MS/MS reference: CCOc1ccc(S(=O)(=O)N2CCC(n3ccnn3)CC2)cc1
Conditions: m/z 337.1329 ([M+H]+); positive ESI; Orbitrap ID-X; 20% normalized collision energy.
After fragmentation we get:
82.065   12% C5H8N+, 185.027   56% C8H9O3S+, 199.042   3% C9H11O3S+, 214.053   35% C9H12NO3S+, 268.100   100% C13H18NO3S+, 337.133   17% C15H21N4O3S+
